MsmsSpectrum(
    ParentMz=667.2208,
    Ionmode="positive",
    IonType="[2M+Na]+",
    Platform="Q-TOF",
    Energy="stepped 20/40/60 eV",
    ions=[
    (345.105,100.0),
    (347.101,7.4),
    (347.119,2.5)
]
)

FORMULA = C16H19FN2O2S
